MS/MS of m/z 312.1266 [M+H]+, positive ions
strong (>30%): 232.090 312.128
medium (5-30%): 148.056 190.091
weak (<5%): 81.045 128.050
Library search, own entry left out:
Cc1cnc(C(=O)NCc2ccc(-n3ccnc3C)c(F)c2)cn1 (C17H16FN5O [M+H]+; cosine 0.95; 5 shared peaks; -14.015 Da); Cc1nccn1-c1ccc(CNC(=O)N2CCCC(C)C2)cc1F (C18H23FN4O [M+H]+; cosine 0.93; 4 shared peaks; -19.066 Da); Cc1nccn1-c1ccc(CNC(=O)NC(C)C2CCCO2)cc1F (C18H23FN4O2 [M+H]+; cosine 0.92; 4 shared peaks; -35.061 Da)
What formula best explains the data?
C16H14FN5O
Annotated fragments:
232.090 C12H11FN3O+; 190.091 C11H11FN2+; 81.045 C4H5N2+
Sum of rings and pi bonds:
12
Give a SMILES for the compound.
n1cccnc1C(=O)NCc1ccc(-n2ccnc2C)c(F)c1
Can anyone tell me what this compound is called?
N-{[3-fluoro-4-(2-methyl-1H-imidazol-1-yl)phenyl]methyl}pyrimidine-2-carboxamide
Which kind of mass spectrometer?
Bruker timsTOF Pro 2
Energy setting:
stepped 20/40/60 eV
CCS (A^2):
178.4
